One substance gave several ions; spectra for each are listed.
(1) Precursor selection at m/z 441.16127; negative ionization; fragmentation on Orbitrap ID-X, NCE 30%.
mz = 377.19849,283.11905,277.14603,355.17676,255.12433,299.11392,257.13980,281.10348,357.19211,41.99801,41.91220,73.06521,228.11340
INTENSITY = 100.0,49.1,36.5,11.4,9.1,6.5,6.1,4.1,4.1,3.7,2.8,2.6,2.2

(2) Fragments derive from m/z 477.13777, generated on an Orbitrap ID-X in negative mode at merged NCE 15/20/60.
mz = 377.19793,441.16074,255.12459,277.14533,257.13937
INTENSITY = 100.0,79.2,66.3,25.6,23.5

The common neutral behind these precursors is 442.1685 from 441.16127 as [M-H]-; 442.1684 from 477.13777 as [M+Cl]-.
FORMULA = C19H27FN4O5S
FRAGMENTS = from the [M+Cl]- precursor, 441.16074 C19H26FN4O5S-, 377.19793 C19H26FN4O3-, 255.12459 C14H15N4O-
SMILES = CN1c2cc(F)c(NC(=O)C3CCCN(C(=O)OC(C)(C)C)C3)cc2N(C)S1(=O)=O
